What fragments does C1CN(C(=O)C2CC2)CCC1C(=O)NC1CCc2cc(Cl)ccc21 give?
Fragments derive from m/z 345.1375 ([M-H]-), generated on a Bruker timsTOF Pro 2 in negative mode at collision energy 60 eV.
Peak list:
84.0455 1.00 <C4H6NO->
149.0177 0.71
150.0896 0.05 <C9H12NO->
152.1065 0.08 <C9H14NO->
Ion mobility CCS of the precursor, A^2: 190.0
